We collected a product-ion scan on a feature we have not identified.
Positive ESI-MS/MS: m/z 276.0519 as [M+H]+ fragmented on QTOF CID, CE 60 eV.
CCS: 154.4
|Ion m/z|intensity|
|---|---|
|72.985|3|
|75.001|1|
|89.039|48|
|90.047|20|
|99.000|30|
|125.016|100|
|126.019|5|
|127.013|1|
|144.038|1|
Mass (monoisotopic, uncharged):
275.0437
Parent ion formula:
C11H10ClF3N3+
List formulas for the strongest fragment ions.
125.016 C7H6Cl+, 89.039 C7H5+
How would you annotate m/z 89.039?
C7H5+
Seeing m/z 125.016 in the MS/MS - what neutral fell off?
C4H4F3N3
Is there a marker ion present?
125.016 = chlorobenzyl
Give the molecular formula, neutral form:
C11H9ClF3N3
Ring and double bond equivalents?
7
Annotated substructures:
aniline nitrogen, benzene ring, imidazole, trifluoromethyl, aryl chloride
What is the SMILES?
FC(F)(F)c1c[nH]c(NCc2ccccc2Cl)n1
